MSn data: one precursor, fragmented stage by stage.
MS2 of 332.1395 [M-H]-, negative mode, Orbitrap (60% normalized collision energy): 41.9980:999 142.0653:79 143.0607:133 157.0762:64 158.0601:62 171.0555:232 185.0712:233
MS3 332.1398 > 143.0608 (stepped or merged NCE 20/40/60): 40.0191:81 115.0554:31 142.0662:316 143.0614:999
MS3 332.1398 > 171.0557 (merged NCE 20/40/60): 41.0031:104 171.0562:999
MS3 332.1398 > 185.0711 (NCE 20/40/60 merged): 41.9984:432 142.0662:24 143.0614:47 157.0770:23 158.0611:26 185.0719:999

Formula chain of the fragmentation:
C20H18N3O2- -(C11H11NO2)-> C9H7N2-
C20H18N3O2- -(C10H11NO)-> C10H7N2O-
C20H18N3O2- -(C9H9NO)-> C11H9N2O-
{"formula": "C20H19N3O2", "smiles": "CC(NC(=O)Cn1cnc(-c2ccccc2)cc1=O)c1ccccc1"}
